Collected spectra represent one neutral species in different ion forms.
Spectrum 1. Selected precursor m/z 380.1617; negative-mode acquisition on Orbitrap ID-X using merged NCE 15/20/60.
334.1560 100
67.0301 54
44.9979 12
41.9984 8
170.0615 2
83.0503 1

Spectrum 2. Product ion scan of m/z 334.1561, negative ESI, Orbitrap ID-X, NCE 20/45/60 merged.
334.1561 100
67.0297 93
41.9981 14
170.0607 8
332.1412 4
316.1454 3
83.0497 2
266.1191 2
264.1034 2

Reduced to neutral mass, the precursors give 335.1635 from 380.1617 as [M+HCOO]-; 335.1634 from 334.1561 as [M-H]-.
FORMULA	C20H21N3O2
FRAGMENTS	from the [M-H]- precursor, 316.1454 C20H18N3O-; 170.0607 C11H8NO-; 67.0297 C3H3N2-; 41.9981 CNO-
SMILES	c1cc2ccccc2cc1C(=O)NC1CC(Cn2ccnc2)CC1O
